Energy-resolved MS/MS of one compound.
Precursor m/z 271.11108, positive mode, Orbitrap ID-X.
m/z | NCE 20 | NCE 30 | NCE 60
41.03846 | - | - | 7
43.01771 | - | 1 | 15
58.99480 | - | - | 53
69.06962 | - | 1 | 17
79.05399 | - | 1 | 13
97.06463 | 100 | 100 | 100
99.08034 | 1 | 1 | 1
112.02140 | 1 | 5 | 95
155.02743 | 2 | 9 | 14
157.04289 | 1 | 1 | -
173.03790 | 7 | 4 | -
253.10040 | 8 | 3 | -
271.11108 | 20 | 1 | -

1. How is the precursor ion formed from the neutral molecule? [M+H]+
2. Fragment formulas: 155.02743 C6H7N2OS+, 112.02140 C5H6NS+, 97.06463 C6H9O+, 79.05399 C6H7+, 69.06962 C5H9+, 43.01771 C2H3O+
3. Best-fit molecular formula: C12H18N2O3S
4. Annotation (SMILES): CC(O)c1ncc(C(=O)NC2(C)CCOCC2)s1
